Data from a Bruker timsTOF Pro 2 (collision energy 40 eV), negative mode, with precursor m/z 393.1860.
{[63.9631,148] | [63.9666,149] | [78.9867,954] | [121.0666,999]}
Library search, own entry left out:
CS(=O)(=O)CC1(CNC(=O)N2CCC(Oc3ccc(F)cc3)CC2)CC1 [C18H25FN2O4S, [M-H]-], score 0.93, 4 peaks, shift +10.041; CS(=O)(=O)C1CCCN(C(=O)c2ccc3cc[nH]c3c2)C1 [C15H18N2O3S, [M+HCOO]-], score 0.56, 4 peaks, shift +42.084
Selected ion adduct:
[M-H]-
Which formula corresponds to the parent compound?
C20H30N2O4S
Count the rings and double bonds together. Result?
7
Annotation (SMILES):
Cc1ccc(OC2CCN(C(=O)NCC3(CS(C)(=O)=O)CC3)CC2)cc1C
Proposed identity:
4-(3,4-dimethylphenoxy)-N-{[1-(methanesulfonylmethyl)cyclopropyl]methyl}piperidine-1-carboxamide
